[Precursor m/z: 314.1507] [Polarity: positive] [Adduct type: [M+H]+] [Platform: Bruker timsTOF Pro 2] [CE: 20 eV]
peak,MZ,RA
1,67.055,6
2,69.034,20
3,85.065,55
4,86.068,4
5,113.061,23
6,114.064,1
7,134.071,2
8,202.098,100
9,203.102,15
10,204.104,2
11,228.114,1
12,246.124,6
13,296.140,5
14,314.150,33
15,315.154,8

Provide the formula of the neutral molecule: C17H19N3O3. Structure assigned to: N-[3-(5-cyclopropyl-1,2,4-oxadiazol-3-yl)phenyl]oxane-4-carboxamide. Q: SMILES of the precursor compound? O=C(Nc1cccc(-c2noc(C3CC3)n2)c1)C1CCOCC1.
